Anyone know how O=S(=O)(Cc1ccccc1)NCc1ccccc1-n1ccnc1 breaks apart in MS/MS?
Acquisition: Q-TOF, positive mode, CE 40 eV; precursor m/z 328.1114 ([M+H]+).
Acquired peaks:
> 30 %: 91.0545 / 172.0875. 5–30 %: 130.0658 / 155.0612 / 157.0768 / 169.0769 / 170.0726. ≤ 5 %: 144.0687 / 156.0690 / 169.0642 / 220.0547 / 247.1235.
